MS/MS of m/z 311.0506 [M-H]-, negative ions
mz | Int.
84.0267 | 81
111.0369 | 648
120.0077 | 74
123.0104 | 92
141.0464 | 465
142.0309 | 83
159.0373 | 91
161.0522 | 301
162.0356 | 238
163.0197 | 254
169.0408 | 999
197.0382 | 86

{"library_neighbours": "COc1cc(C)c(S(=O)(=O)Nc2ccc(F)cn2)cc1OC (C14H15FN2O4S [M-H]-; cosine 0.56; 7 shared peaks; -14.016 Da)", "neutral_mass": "312.0580", "candidate_formulas": "C13H13FN2O4S (-0.4 ppm), C9H6F6N6 (+6.6 ppm), C9H14F5O4P (+9.3 ppm); 76 CHNOPSFCl formulas within 10 ppm", "formula": "C13H13FN2O4S", "smiles": "COc1ccc(S(=O)(=O)Nc2ccc(F)cn2)cc1OC", "instrument": "Bruker timsTOF Pro 2", "collision_energy": "60 eV", "ccs": "168.6"}
